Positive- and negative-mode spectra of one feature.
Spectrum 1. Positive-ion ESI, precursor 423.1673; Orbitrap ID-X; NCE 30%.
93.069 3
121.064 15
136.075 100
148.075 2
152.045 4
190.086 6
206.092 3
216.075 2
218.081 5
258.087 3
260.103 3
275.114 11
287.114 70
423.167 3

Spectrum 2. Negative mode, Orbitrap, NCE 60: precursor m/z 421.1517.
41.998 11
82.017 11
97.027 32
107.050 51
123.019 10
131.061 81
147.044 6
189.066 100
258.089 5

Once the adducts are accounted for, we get 422.1600 from 423.1673 as [M+H]+, 422.1590 from 421.1517 as [M-H]-.
Question: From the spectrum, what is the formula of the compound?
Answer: C22H22N4O5
Question: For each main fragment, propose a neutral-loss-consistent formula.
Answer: from the [M+H]+ precursor, 287.114 C14H15N4O3+; 275.114 C13H15N4O3+; 190.086 C11H12NO2+; 136.075 C8H10NO+; 121.064 C8H9O+
Question: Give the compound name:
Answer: N-{5-[1-(4-methoxyphenyl)-5-oxopyrrolidin-3-yl]-1,3,4-oxadiazol-2-yl}-2-(4-methylphenoxy)acetamide
Question: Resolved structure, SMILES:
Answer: c1(OC)ccc(N2CC(c3nnc(NC(=O)COc4ccc(C)cc4)o3)CC2=O)cc1
